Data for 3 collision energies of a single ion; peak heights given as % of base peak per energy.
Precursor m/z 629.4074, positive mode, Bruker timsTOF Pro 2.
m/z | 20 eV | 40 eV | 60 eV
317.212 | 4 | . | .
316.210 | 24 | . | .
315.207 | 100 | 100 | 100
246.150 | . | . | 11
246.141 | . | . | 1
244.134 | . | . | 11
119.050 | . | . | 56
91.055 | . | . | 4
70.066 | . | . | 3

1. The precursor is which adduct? [2M+H]+
2. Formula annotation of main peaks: 315.207 C19H27N2O2+, 246.150 C15H20NO2+, 244.134 C15H18NO2+, 119.050 C8H7O+
3. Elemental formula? C19H26N2O2
4. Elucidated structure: C1CC2(CCN(C(=O)c3cccc(CN4CCCC4)c3)C2)CO1
